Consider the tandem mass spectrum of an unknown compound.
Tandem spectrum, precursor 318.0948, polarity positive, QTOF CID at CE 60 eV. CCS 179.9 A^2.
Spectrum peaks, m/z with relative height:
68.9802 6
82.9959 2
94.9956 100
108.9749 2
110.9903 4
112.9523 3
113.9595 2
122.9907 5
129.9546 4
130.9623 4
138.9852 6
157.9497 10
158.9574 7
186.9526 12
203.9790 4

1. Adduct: [M+H]+
2. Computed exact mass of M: 317.0868
3. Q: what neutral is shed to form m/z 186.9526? C6H17N3
4. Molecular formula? C12H19N3O3S2
5. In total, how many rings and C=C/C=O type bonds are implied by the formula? 5
6. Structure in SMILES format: Cc1sc(C(=O)N2CC(C)NC(C)C2)cc1S(N)(=O)=O
